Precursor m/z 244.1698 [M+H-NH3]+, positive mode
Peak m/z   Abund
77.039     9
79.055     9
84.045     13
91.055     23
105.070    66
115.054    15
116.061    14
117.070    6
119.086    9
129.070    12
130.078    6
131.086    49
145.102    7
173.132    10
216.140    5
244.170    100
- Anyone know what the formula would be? C16H24N2O
- Elucidated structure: CCC1C(c2ccc(C)cc2)CCN1C(=O)CCN
- Identified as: 3-amino-1-[2-ethyl-3-(4-methylphenyl)pyrrolidin-1-yl]propan-1-one
- Instrument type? Bruker timsTOF Pro 2
- Which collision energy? 20/40/60 eV combined
- Collision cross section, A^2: 158.3
